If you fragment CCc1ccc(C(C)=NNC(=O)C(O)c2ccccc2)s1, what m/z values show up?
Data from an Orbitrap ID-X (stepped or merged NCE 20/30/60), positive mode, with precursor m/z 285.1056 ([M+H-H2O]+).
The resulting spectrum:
mz         abundance  annotation
--------------------------------
85.010     10         C4H5S+
95.049     22
104.049    20         C7H6N+
132.044    38         C8H6NO+
137.029    13         C7H7NS+
138.037    39         C7H8NS+
145.076    11         C9H9N2+
152.053    100        C8H10NS+
153.060    16         C8H11NS+
154.068    25         C8H12NS+
173.071    21         C10H9N2O+
201.073    28
257.111    58         C15H17N2S+
285.106    43         C16H17N2OS+
